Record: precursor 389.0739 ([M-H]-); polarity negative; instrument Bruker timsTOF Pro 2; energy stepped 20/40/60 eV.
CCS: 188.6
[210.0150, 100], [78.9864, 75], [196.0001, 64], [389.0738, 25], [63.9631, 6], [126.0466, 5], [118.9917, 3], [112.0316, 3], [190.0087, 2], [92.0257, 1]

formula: C14H16F2N4O5S
groups: amide; sulfone; methoxy; benzene ring
smiles: COc1ccc(NC(=O)Cn2nc(C(F)F)c(S(C)(=O)=O)n2)cc1OC
name: 2-[4-(difluoromethyl)-5-methanesulfonyl-2H-1,2,3-triazol-2-yl]-N-(3,4-dimethoxyphenyl)acetamide
